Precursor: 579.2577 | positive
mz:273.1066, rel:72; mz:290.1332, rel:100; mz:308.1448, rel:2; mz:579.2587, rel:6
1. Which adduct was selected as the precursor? [2M+H]+
2. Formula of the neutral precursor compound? C15H19N3OS
3. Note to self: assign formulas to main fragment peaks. 290.1332 C15H20N3OS+, 273.1066 C15H17N2OS+
4. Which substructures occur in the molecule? amide, primary amine, benzene ring, thiazole
5. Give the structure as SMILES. Cc1cc(CN)cc(NC(=O)c2ncsc2C(C)C)c1
6. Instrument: Bruker timsTOF Pro 2
7. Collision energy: 20 eV
8. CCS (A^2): 240.8
